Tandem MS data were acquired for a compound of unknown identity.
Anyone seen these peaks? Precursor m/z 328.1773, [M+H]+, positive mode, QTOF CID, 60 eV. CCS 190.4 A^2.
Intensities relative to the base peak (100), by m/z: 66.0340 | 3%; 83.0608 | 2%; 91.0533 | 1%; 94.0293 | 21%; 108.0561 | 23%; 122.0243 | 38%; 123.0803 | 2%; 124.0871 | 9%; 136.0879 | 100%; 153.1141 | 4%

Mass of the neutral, [M+H]+ basis: 328.1773 - 1.0073 = 327.1700 Da
Accurate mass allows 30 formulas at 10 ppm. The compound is C17H21N5O2 (+1.5 ppm, 10 rings plus double bonds).
How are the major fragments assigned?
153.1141 C7H13N4+, loss of C10H9NO2
136.0879 C7H10N3+, loss of C10H12N2O2
124.0871 C6H10N3+, loss of C11H12N2O2
122.0243 C6H4NO2+, loss of C11H18N4
108.0561 C5H6N3+, loss of C12H16N2O2
94.0293 C5H4NO+, loss of C12H18N4O
Substructure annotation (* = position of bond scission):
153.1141 *NCCc1nnc2n1CCC2
136.0879 *CCc1nnc2n1CCC2
124.0871 *Cc1nnc2n1CCC2
122.0243 *Oc1ccc(C(*)=O)cn1
Answer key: 6-(cyclopropylmethoxy)-N-(2-{5H,6H,7H-pyrrolo[2,1-c][1,2,4]triazol-3-yl}ethyl)pyridine-3-carboxamide (C17H21N5O2); SMILES C1CC1COc1ccc(C(=O)NCCc2nnc3n2CCC3)cn1
